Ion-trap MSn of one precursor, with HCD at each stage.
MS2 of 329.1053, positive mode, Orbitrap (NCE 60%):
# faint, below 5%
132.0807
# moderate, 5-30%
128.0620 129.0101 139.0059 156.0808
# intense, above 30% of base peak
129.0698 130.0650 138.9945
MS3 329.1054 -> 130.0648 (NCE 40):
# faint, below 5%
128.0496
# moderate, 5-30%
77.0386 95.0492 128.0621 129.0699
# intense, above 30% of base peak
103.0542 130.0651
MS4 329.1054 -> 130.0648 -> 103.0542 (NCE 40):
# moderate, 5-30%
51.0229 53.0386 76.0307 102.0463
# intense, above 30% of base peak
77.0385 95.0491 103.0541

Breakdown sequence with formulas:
C18H18ClN2O2+ -(C9H10ClNO2)-> C9H8N+ -(CHN)-> C8H7+
ADDUCT	[M+H]+
FORMULA	C18H17ClN2O2
SMILES	O=C(NC(CO)Cc1c[nH]c2ccccc12)c1ccc(Cl)cc1
